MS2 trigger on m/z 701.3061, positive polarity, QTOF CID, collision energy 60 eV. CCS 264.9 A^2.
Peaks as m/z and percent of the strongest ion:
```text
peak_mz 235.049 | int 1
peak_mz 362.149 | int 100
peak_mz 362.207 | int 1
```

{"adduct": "[2M+Na]+", "neutral_mass": "339.1583", "formula": "C19H21N3O3", "smiles": "O=C(Cn1nc(-c2ccccc2)ccc1=O)N1CC2CCC(O)C2C1"}
